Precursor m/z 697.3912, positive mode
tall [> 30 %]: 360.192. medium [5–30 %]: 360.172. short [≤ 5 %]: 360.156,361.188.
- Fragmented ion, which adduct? [2M+Na]+
- What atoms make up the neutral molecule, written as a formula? C17H27N3O4
- Instrument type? Bruker timsTOF Pro 2
- Which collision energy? 20 eV
- CCS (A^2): 250.9
